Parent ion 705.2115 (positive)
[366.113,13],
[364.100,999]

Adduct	[2M+Na]+
Formula	C14H14F3N5O2
Instrument	Bruker timsTOF Pro 2
Collision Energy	20 eV
Ccs	246.0
